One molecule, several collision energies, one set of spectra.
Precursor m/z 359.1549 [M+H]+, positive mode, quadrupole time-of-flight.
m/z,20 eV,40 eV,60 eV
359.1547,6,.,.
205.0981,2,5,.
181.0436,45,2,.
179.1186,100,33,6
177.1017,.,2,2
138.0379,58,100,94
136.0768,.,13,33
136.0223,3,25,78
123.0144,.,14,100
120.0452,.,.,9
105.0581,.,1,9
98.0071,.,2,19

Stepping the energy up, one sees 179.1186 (C10H15N2O+) lose its lead to 123.0144 (C6H5NS+).
fragments	181.0436 C8H9N2OS+; 179.1186 C10H15N2O+; 138.0379 C7H8NS+; 136.0768 C8H10NO+; 136.0223 C7H6NS+; 123.0144 C6H5NS+; 98.0071 C4H4NS+
formula	C18H22N4O2S
smiles	O=C(NC(c1nccs1)C1CC1)N1CCN(c2ccccc2O)CC1
name	N-[cyclopropyl(1,3-thiazol-2-yl)methyl]-4-(2-hydroxyphenyl)piperazine-1-carboxamide
